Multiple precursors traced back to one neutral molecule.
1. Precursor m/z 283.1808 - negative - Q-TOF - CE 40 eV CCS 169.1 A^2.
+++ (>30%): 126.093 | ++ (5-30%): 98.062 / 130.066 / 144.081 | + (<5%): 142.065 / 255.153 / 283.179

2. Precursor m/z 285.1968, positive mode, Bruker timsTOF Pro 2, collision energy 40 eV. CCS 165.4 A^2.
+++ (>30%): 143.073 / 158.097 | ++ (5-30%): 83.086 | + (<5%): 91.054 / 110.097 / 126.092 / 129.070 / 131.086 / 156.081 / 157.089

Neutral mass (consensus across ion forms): 284.1881 from 283.1808 as [M-H]-; 284.1895 from 285.1968 as [M+H]+
formula: C18H24N2O
fragments: from the [M+H]+ precursor, 158.097 C11H12N+, 157.089 C11H11N+, 143.073 C10H9N+, 83.086 C6H11+
smiles: CCC1(C(=O)NCCc2c[nH]c3cccc(C)c23)CCC1
